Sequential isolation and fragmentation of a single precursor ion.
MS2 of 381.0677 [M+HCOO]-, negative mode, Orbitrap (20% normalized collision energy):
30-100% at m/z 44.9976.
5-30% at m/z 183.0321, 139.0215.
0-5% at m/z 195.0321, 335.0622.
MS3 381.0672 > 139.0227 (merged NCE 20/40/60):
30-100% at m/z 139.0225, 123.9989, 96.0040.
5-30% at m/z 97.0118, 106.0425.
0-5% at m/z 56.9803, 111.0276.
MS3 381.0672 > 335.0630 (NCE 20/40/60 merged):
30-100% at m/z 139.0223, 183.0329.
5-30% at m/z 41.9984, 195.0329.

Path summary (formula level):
C17H18ClN2O4S- -(C10H11ClN2O3)-> C7H7OS-
C17H18ClN2O4S- -(CH2O2)-> C16H16ClN2O2S-
Neutral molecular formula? C16H17ClN2O2S. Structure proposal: CC(=O)c1ccc(CCNC(=O)NCc2ccc(Cl)cc2)s1.
